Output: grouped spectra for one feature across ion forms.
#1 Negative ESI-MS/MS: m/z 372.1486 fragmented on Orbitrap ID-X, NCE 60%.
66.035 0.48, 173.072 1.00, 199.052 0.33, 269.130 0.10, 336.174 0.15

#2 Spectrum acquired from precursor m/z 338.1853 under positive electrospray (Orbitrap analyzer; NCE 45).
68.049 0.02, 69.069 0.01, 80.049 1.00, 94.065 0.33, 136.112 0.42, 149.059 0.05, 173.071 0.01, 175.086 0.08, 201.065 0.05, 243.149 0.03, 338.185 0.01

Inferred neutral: 337.1792 from 372.1486 as [M+Cl]-; 337.1780 from 338.1853 as [M+H]+
FORMULA: C20H23N3O2
FRAGMENTS: from the [M+Cl]- precursor, 269.130 C16H17N2O2-; 199.052 C11H7N2O2-; 173.072 C10H9N2O-; 66.035 C4H4N-
SMILES: Cc1cc(=O)[nH]c2cc(NC(=O)C(CC(C)C)n3cccc3)ccc12
